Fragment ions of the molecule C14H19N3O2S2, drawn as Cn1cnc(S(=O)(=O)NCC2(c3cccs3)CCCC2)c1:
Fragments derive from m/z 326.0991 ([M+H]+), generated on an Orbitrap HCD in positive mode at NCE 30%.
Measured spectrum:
strong (>30%): 97.0102 [C5H5S+] 162.0328 [C4H8N3O2S+] 163.0168 174.0330 [C5H8N3O2S+]
medium (5-30%): 81.0695 [C6H9+] 165.0729 [C10H13S+]
weak (<5%): 326.0991 [C14H20N3O2S2+]
